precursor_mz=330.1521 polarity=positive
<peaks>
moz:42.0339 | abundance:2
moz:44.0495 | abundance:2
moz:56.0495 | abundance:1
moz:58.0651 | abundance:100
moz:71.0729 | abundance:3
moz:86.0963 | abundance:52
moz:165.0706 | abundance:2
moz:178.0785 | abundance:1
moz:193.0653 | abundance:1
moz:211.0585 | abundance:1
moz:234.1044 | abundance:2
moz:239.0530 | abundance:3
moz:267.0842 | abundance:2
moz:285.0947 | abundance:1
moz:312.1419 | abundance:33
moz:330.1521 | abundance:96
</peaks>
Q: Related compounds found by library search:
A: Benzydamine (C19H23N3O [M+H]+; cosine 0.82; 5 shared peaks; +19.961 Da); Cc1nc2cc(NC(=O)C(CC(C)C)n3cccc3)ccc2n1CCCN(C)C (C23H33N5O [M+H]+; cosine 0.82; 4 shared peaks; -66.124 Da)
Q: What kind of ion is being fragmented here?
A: [M+H]+
Q: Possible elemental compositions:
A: C19H23NO2S (-0.4 ppm), C10H25FN5O2PS (-0.7 ppm), C13H26Cl2FN3O (+3.4 ppm); 21 CHNOPSFCl formulas within 5 ppm
Q: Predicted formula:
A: C19H23NO2S
Q: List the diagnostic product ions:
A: 58.0651 = dimethyliminium
Q: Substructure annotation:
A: alcohol, tertiary amine, benzene ring
Q: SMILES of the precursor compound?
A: CN(C)CCCOc1ccc2c(c1)Sc1ccccc1CC2O
Q: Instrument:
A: Orbitrap ID-X
Q: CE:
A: merged NCE 20/30/45/60
